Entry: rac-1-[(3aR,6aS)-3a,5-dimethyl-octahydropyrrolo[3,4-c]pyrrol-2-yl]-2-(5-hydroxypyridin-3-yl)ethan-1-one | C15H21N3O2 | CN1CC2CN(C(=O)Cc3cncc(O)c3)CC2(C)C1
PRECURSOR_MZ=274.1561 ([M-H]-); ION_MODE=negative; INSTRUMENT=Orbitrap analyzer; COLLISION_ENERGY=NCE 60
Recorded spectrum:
107.0371 100 C6H5NO- | 134.0241 73 C7H4NO2- | 122.0241 45 | 108.0449 36 C6H6NO- | 274.1553 32 C15H20N3O2- | 217.0974 24 C12H13N2O2- | 96.0448 12 C5H6NO- | 94.0293 9 C5H4NO-
